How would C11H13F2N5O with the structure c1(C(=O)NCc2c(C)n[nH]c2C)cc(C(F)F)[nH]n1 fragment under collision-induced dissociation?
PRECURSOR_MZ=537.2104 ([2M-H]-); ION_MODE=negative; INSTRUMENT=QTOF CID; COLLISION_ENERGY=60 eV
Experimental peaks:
**Large** 117.0265 [C4H3F2N2-], 140.0266 [C5H3FN3O-], 160.0314
**Medium** 97.0211 [C4H2FN2-], 248.0954 [C11H11FN5O-]
CCS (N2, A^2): 228.5
